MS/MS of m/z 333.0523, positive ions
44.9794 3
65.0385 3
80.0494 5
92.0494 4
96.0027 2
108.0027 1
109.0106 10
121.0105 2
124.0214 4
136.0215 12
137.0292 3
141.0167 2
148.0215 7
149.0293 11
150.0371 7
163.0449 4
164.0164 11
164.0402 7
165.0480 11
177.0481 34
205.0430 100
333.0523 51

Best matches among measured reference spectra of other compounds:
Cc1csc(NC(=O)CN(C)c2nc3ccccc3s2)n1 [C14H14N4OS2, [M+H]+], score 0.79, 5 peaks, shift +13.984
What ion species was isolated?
[M+H]+
Formulas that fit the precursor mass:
C16H13FN2OS2 (-0.9 ppm), C9H13N6O4PS (-1.9 ppm), C13H14F2N2O2S2 (-4.4 ppm); 55 CHNOPSFCl formulas within 5 ppm
Formula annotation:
C16H13FN2OS2
Index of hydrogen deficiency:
11
Functional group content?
amide; thioether; benzene ring; thiazole; aryl fluoride
Structure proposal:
Cc1nc2cc(NC(=O)CSc3ccc(F)cc3)ccc2s1
Instrument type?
Orbitrap ID-X, MSn scans merged into one pseudo-MS2
Energy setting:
merged NCE 20/40/45/60
